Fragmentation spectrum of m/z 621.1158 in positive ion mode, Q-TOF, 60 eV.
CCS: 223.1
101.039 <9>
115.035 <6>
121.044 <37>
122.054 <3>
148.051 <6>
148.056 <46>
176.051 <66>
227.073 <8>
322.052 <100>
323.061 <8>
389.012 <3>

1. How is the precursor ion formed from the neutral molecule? [2M+Na]+
2. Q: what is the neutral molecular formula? C13H14FNO4S
3. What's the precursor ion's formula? C26H28F2N2NaO8S2+
4. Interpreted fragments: 322.052 C13H14FNNaO4S+, 176.051 C10H7FNO+, 148.056 C9H7FN+
5. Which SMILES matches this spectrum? c1(F)ccc(-c2nc(CS(=O)(=O)CCOC)co2)cc1
